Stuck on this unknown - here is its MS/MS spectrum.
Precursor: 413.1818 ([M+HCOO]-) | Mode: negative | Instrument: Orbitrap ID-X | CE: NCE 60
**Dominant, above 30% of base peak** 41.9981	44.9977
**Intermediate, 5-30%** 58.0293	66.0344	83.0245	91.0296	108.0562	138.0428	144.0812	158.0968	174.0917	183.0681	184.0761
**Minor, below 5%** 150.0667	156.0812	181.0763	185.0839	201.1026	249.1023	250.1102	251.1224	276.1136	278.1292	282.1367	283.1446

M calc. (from [M+HCOO]-): 413.1818 - 44.9982 = 368.1836 Da
32 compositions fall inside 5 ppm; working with C20H24N4O3 (-3.4 ppm; RDBE 11).
Working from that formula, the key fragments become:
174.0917 C11H12NO-, loss of C10H13N3O4
158.0968 C11H12N-, loss of C10H13N3O5
138.0428 C6H6N2O2-, loss of C15H19N2O3
108.0562 C5H6N3-, loss of C16H19NO5
91.0296 C5H3N2-, loss of C16H22N2O5
83.0245 C3H3N2O-, loss of C18H22N2O4
66.0344 C4H4N-, loss of C17H21N3O5
58.0293 C2H4NO-, loss of C19H21N3O4
41.9981 CNO-, loss of C20H25N3O4; cyanate
Possible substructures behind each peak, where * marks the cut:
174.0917 *Cc1cccc2c(CC(*)=O)c[nH]c12
158.0968 *Cc1c[nH]c2c(CC)cccc12
83.0245 *c1nnc(C)o1
Identified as CCc1cccc2c(CC(=O)N3CC(OC)CC3c3nnc(C)o3)c[nH]c12 (molecular formula C20H24N4O3).
